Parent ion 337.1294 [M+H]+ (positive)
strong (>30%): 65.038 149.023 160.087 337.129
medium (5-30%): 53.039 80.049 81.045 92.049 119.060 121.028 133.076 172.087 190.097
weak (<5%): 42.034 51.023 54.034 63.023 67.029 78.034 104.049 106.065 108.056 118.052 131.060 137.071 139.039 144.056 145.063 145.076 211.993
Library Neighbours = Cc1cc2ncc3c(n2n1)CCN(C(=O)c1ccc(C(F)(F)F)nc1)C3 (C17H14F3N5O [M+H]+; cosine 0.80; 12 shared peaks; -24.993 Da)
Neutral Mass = 336.1222
Candidate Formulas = C18H16N4O3 (-0.3 ppm), C17H24Cl2F2 (-0.6 ppm), C15H25FO3S2 (-2.4 ppm), C11H16N10OS (-2.4 ppm); 34 CHNOPSFCl formulas within 5 ppm
Formula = C18H16N4O3
Fragments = 172.087 C10H10N3+; 160.087 C9H10N3+; 149.023 C8H5O3+; 145.063 C8H7N3+; 121.028 C7H5O2+; 92.049 C6H6N+; 65.038 C5H5+; 54.034 C3H4N+
Rdbe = 13
Smiles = Cc1cc2ncc3c(n2n1)CCN(C(=O)c1ccc2c(c1)OCO2)C3
Instrument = Orbitrap ID-X, MSn scans merged into one pseudo-MS2
Collision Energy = stepped or merged NCE 20/30/40/60
